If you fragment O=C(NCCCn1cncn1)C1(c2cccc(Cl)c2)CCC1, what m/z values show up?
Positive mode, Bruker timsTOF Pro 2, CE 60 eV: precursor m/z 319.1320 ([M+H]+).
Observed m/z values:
high (> 30 %): [137.016 [C8H6Cl+]]
mid (5–30 %): [101.039 [C8H5+], 102.047 [C8H6+], 115.055 [C9H7+], 116.062 [C9H8+], 125.016 [C7H6Cl+], 128.063 [C10H8+], 129.071 [C10H9+], 130.079 [C10H10+], 165.011 [C9H6ClO+], 165.048 [C10H10Cl+]]
low (≤ 5 %): [127.055 [C10H7+], 151.032 [C9H8Cl+], 166.045 [C9H9ClN+], 222.069 [C12H13ClNO+]]
